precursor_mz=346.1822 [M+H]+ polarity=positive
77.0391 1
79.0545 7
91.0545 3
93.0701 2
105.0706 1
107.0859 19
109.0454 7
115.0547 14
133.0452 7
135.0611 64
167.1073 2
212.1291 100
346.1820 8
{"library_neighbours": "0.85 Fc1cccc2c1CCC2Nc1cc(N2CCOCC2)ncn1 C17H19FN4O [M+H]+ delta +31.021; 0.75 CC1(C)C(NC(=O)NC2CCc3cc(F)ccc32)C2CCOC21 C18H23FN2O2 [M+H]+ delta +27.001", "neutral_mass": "345.1740", "formula": "C20H24FNO3", "groups": "ester, amide, methoxy, benzene ring, aryl fluoride", "name": "methyl 4-[(6-fluoro-2,3-dihydro-1H-inden-1-yl)carbamoyl]bicyclo[2.2.2]octane-1-carboxylate", "smiles": "COC(=O)C12CCC(C(=O)NC3CCc4ccc(F)cc43)(CC1)CC2", "instrument": "Bruker timsTOF Pro 2", "collision_energy": "20/40/60 eV combined", "ccs": "187.7"}
